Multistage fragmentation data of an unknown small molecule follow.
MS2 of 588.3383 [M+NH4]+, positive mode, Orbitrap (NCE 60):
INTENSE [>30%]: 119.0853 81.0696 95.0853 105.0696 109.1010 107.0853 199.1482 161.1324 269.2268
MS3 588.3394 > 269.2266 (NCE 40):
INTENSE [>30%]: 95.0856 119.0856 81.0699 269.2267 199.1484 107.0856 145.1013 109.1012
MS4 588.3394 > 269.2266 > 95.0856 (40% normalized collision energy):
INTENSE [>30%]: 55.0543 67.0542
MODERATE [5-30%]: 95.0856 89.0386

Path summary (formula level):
C29H50NO11+ -(C9H21NO11)-> C20H29+ -(C13H18)-> C7H11+
FORMULA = C29H46O11
SMILES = C=C1C(OC2OC(CO)C(O)C(O)C2O)CC2C(C)(C)C(O)CCC2(C)C1CCC(C)=CCOC(=O)CC(=O)O
